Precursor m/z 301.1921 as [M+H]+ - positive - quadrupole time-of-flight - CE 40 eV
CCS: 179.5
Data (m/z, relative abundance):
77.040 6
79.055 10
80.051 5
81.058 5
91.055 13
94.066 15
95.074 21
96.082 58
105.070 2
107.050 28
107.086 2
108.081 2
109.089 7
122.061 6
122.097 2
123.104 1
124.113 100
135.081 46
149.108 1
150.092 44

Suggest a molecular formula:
C18H24N2O2
Structure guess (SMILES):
CCOc1cccc(CNC(=O)c2cc(C)n(CC)c2C)c1
